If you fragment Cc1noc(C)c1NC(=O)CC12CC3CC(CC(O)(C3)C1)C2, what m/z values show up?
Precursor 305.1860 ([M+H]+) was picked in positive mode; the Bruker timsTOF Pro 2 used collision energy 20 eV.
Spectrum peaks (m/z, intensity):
+++, over 30%: 113.0721,151.1127,287.1759,305.1859 | ++, 5 to 30%: 165.1277,193.1237
